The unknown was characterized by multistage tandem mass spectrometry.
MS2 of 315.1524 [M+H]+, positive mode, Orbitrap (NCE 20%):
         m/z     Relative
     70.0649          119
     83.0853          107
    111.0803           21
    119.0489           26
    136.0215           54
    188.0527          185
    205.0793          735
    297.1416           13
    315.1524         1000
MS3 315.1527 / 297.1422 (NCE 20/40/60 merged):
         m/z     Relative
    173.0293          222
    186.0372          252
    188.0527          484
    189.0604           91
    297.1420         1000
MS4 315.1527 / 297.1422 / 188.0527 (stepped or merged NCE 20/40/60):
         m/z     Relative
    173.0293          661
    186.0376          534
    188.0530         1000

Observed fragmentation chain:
C18H23N2OS+, minus H2O gives C18H21N2S+, minus C7H11N gives C11H10NS+
formula	C18H22N2OS
smiles	O=C(C1CCCCC1)N1CCCC1c1nc2ccccc2s1
